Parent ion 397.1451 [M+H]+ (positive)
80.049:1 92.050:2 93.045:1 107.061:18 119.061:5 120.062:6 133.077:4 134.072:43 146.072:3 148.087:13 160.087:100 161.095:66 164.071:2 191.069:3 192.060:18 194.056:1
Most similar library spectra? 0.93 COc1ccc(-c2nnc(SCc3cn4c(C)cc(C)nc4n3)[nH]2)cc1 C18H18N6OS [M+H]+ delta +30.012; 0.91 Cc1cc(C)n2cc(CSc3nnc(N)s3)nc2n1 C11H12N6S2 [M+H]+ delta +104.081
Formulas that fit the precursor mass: C19H20N6O2S (+2.5 ppm), C17H23F3O7 (-4.5 ppm), C11H25ClF3N6O2P (-9.8 ppm); 155 CHNOPSFCl formulas within 10 ppm
Give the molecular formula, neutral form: C19H20N6O2S
Major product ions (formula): 192.060 C9H10N3S+, 160.087 C9H10N3+, 148.087 C8H10N3+, 134.072 C7H8N3+
Which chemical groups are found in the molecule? methoxy, thioether, benzene ring, imidazole, pyrimidine
Molecular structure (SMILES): COc1ccc(-c2nnc(SCc3cn4c(C)cc(C)nc4n3)[nH]2)c(OC)c1
Instrument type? Bruker timsTOF Pro 2
Collision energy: 60 eV
CCS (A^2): 195.5
